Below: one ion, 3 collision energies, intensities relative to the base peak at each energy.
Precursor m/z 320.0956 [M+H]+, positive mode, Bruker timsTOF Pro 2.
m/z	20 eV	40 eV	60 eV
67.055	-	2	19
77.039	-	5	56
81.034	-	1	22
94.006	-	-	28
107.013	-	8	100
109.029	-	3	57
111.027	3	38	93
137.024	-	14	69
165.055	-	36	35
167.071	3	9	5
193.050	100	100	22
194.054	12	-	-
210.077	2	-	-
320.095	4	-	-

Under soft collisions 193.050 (C10H9O4+) leads; under hard collisions 107.013 (C6H3O2+) leads.
{"fragments": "193.050 C10H9O4+, 165.055 C9H9O3+, 137.024 C7H5O3+, 111.027 C6H7S+, 109.029 C6H5O2+, 107.013 C6H3O2+, 77.039 C6H5+", "formula": "C16H17NO4S", "smiles": "COc1cc(C(=O)NCCc2ccsc2)cc2c1OCCO2"}
